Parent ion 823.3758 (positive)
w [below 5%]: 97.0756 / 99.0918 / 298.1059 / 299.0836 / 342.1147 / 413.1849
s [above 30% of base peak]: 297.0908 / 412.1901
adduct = [2M+H]+
formula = C19H29N3O5S
fragments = 412.1901 C19H30N3O5S+
groups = amide, tertiary amine, sulfonamide, benzene ring, piperazine
smiles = CCC(CC)NC(=O)CN1CCN(S(=O)(=O)c2ccc3c(c2)OCCO3)CC1
instrument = Bruker timsTOF Pro 2
collision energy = 60 eV
ccs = 291.4
